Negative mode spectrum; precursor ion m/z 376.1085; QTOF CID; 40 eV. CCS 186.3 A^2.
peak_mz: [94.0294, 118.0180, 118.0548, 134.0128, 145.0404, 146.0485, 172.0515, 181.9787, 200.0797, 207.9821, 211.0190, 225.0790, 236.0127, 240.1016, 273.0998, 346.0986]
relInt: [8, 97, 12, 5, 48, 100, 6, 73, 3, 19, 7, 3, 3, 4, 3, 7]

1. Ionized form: [M-H]-
2. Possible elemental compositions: C16H19N5O4S (0.0 ppm), C16H17ClFN7O (-2.5 ppm), C10H22Cl2FN7O3 (+3.3 ppm), C12H19N5O9 (-6.6 ppm), C13H29Cl2N3OS2 (+7.6 ppm); 118 CHNOPSFCl formulas within 10 ppm
3. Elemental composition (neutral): C16H19N5O4S
4. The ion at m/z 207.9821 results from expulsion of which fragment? C9H16N2O
5. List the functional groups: sulfonamide, pyridine, pyrazole
6. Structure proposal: n1cc(C2OCCC2NS(=O)(=O)c2cnc3onc(CC)c3c2)cn1C
